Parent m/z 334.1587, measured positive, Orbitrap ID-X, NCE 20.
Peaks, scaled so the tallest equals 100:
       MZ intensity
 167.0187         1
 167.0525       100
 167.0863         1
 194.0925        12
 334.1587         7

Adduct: [M+H]+
Formula: C17H23N3O2S
Fragments: 194.0925 C9H12N3O2+, 167.0525 C9H11OS+
Rdbe: 8
Smiles: CCCc1cc(C(=O)N2CCCC(c3nc(C)no3)C2)sc1C
